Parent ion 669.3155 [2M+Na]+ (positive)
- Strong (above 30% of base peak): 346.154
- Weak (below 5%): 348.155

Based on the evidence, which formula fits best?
C19H21N3O2
Annotate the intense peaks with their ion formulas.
346.154 C19H21N3NaO2+
Instrument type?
Bruker timsTOF Pro 2
Energy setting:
40 eV
CCS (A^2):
252.4
